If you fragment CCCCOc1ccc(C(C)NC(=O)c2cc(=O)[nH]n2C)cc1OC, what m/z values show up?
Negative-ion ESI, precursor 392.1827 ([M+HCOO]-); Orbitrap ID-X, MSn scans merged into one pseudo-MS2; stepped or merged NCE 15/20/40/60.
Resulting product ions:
40.0191 36 C2H2N-
44.9977 609
64.0063 191 C3N2-
79.0299 316 C4H3N2-
82.0170 34 C3H2N2O-
97.0407 506 C4H5N2O-
346.1772 999 C18H24N3O4-
